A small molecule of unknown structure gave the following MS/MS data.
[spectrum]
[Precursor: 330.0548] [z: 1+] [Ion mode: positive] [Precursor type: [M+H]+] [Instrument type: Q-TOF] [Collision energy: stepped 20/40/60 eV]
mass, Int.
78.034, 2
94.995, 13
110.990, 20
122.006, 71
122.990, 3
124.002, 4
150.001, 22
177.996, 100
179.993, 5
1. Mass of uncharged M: 329.0470
2. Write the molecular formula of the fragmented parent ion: C15H12N3O4S+
3. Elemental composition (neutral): C15H11N3O4S
4. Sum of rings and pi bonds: 12
5. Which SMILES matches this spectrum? Cc1ccc([N+](=O)[O-])cc1NC(=O)c1ncoc1-c1cccs1
